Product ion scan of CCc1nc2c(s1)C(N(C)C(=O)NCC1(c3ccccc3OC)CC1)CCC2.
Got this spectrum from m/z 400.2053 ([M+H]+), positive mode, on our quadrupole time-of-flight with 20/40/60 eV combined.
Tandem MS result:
mz=400.207 | h=100.0 | id=C22H30N3O2S+
mz=166.069 | h=58.3 | id=C9H12NS+
mz=197.111 | h=19.9 | id=C10H17N2S+
mz=140.054 | h=11.5 | id=C7H10NS+
mz=111.027 | h=10.8 | id=C6H7S+
mz=70.066 | h=8.6 | id=C4H8N+
Collision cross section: 197.1
